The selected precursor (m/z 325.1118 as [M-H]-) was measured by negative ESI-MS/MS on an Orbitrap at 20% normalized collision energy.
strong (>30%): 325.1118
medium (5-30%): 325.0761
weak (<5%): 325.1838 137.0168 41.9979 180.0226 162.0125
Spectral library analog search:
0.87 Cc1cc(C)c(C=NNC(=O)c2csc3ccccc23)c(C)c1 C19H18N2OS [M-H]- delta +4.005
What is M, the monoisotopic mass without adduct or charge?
326.1201
Formula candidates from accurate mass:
C10H15FN10S (+1.5 ppm), C9H19F5N4OS (-2.8 ppm), C17H18N4OS (-3.2 ppm), C8H17F2N8O2P (+3.3 ppm), C12H21F2N2O4P (-5.0 ppm); 28 CHNOPSFCl formulas within 5 ppm
Anyone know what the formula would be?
C17H18N4OS
Q: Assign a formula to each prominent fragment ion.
137.0168 C6H5N2S-, 41.9979 CNO-
Molecular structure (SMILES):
Cc1nc2sccn2c1C(=O)NN=Cc1ccc(C(C)C)cc1
Title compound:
N'-(4-isopropylbenzylidene)-6-methylimidazo[2,1-b][1,3]thiazole-5-carbohydrazide
